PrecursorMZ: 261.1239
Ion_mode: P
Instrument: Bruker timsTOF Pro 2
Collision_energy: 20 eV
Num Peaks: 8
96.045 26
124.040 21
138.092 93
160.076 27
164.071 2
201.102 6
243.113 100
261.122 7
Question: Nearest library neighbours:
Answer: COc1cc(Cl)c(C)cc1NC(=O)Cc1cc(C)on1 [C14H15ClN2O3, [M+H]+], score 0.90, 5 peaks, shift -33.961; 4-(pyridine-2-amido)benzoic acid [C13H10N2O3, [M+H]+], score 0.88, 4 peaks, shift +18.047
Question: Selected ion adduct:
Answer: [M+H]+
Question: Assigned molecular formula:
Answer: C14H16N2O3
Question: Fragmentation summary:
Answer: 243.113 C14H15N2O2+, 201.102 C12H13N2O+, 160.076 C10H10NO+, 138.092 C8H12NO+, 124.040 C6H6NO2+, 96.045 C5H6NO+
Question: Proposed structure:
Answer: CCc1ccc(O)c(NC(=O)Cc2cc(C)on2)c1
